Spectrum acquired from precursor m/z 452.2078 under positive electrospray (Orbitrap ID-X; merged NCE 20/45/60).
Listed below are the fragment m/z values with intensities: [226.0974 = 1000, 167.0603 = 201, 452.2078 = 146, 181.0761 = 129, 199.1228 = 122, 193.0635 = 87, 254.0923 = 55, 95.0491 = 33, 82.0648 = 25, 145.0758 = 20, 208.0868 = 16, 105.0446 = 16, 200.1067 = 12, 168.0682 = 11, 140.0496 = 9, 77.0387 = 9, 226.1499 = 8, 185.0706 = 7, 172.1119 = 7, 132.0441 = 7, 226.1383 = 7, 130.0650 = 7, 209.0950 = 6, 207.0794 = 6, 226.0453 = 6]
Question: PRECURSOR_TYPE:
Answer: [M+H]+
Question: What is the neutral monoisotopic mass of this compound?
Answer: 451.2008
Question: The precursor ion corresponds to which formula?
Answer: C27H26N5O2+
Question: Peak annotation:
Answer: 226.0974 C13H12N3O+; 199.1228 C13H15N2+; 193.0635 C12H7N3+; 181.0761 C12H9N2+; 167.0603 C11H7N2+
Question: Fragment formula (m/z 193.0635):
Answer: C12H7N3+
Question: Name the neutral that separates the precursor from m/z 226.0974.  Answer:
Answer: C14H14N2O
Question: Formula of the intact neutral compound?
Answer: C27H25N5O2
Question: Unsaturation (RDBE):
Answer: 18
Question: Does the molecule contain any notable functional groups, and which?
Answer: amide, lactam, benzene ring, pyridine, piperidine, pyrazole
Question: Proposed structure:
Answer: Cc1nn(-c2ccccc2)c2nc(C(=O)N3CCC(C4C(=O)Nc5ccccc54)CC3)ccc12
